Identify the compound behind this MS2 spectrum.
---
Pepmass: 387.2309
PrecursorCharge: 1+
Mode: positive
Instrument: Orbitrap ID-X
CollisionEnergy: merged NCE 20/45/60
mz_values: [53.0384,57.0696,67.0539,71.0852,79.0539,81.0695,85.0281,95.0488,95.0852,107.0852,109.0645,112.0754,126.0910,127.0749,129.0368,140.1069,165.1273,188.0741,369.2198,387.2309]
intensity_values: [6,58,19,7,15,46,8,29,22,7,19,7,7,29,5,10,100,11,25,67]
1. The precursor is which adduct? [M+H]+
2. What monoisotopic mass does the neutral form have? 386.2239
3. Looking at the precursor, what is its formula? C19H35N2O4S+
4. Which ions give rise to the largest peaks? 369.2198 C19H33N2O3S+; 165.1273 C11H17O+; 127.0749 C7H11O2+; 95.0852 C7H11+; 95.0488 C6H7O+; 81.0695 C6H9+; 67.0539 C5H7+; 57.0696 C4H9+
5. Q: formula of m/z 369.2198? C19H33N2O3S+
6. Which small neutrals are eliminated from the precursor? H2O (water) to 369.2198
7. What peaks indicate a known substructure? 57.0696 = butyl cation
8. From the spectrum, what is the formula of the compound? C19H34N2O4S
9. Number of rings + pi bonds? 4
10. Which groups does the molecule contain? amide, alcohol, morpholine
11. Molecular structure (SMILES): CC(C)(C)CCC1(O)CC(C(=O)N2CCOC3(CCS(=N)(=O)CC3)C2)C1
